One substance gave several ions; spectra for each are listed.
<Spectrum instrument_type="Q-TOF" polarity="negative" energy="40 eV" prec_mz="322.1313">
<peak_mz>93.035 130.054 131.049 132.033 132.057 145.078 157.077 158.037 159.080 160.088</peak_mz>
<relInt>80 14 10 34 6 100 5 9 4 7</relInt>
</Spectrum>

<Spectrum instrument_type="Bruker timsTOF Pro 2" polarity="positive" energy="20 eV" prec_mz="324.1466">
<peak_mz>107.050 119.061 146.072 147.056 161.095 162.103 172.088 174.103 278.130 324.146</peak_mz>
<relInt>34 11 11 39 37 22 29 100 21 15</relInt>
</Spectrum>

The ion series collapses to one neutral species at 323.1386 from 322.1313 as [M-H]-, 323.1393 from 324.1466 as [M+H]+.
FORMULA: C17H17N5O2
FRAGMENTS: from the [M+H]+ precursor, 107.050 C7H7O+
NAME: N-[2-(5-ethyl-1H-1,2,3,4-tetrazol-1-yl)phenyl]-2-phenoxyacetamide
SMILES: CCc1nnnn1-c1ccccc1NC(=O)COc1ccccc1
